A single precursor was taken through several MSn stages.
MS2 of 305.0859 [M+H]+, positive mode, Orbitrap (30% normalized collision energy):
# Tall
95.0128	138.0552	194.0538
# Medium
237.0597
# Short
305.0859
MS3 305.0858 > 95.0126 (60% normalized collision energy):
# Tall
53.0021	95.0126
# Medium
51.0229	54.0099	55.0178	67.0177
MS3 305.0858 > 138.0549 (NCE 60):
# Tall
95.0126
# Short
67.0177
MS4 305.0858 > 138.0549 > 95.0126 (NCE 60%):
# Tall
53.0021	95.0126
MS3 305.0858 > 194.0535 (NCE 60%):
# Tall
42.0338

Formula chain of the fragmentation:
C11H12F3N4O3+ -(C6H9F3N4O)-> C5H3O2+
C11H12F3N4O3+ -(C4H4F3N3O)-> C7H8NO2+ -(C2H5N)-> C5H3O2+
C11H12F3N4O3+ -(C5H5NO2)-> C6H7F3N3O+
FORMULA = C11H11F3N4O3
SMILES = Cn1c(C(F)(F)F)nn(CCNC(=O)c2ccco2)c1=O
